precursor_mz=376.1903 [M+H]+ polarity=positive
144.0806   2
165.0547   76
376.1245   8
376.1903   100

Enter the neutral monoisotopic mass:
375.1834
What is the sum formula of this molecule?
C24H25NO3
What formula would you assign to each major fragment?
165.0547 C9H9O3+
Unsaturation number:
13
Structural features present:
amide; methoxy; benzene ring
Elucidated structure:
COc1cccc(OC)c1C(=O)NCCC(c1ccccc1)c1ccccc1
MS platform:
Orbitrap ID-X
Collision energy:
NCE 20%
